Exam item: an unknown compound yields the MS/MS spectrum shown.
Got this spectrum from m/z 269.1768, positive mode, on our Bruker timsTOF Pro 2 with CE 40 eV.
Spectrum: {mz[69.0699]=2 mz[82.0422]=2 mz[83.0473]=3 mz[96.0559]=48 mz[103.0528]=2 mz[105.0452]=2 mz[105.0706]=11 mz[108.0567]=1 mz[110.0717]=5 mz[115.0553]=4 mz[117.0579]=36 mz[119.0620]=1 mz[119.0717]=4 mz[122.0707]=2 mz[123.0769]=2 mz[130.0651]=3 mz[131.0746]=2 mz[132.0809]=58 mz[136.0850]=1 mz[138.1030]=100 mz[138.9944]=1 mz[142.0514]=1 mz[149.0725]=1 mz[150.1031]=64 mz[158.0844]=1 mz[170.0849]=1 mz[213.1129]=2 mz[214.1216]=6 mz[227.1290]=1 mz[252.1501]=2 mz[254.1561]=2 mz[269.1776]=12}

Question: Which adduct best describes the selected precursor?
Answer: [M+H-H2O]+
Question: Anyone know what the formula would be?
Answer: C16H22N4O
Question: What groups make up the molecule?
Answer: alcohol, aniline nitrogen, benzene ring
Question: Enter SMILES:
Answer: Cc1ccc(CO)cc1NCc1nnc2n1CCCCC2
Question: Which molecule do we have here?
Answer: {4-methyl-3-[({5H,6H,7H,8H,9H-[1,2,4]triazolo[4,3-a]azepin-3-yl}methyl)amino]phenyl}methanol
